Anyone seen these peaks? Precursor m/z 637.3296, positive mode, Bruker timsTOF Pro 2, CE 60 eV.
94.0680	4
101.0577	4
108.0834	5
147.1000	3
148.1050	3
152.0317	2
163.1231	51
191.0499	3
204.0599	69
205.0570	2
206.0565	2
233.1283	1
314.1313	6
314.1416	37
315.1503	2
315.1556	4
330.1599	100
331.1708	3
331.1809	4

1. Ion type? [2M+Na]+
2. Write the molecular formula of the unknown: C16H22FN3O2
3. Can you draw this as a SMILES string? O1CCN(CC)CC1C(=O)N1CCN(C)c2cc(F)ccc21
